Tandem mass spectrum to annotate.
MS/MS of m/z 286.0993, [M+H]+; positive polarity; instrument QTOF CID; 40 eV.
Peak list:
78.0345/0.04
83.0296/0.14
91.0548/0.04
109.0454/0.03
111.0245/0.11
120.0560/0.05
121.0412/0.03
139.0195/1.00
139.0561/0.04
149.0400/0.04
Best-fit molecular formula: C15H12FN3O2. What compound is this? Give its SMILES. CCOc1c(F)cccc1-c1nc(-c2ccccn2)no1.
